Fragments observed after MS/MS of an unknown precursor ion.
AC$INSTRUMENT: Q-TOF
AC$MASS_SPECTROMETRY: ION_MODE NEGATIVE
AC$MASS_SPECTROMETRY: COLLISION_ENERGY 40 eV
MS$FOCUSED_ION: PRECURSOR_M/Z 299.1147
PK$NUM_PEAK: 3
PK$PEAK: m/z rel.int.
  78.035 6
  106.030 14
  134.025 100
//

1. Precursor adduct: [M-H]-
2. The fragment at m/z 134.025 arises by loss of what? C8H11N3O
3. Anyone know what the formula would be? C15H16N4O3
4. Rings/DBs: 10
5. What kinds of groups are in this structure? amide, nitrile, benzene ring
6. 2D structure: Cc1nnc(COc2ccc(NC(=O)C(C)(C)C#N)cc2)o1
